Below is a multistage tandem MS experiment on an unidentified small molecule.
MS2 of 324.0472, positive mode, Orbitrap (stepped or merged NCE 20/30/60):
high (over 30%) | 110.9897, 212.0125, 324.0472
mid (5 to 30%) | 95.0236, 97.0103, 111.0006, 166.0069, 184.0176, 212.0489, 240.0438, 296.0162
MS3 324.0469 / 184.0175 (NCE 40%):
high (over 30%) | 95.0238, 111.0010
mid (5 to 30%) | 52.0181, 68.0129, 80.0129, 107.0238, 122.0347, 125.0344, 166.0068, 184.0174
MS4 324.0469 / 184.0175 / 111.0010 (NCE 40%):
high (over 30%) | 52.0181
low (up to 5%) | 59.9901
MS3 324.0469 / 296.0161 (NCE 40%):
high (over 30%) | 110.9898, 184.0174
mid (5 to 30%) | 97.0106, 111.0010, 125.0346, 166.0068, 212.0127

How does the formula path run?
C13H14N3O3S2+, minus C7H8OS gives C6H6N3O2S+, minus C2H3NO2 gives C4H3N2S+
C13H14N3O3S2+, minus C2H4 gives C11H10N3O3S2+
Adduct: [M+H]+
Formula: C13H13N3O3S2
Smiles: CCOC(=O)c1cnc(SCC(=O)c2cccs2)nc1N
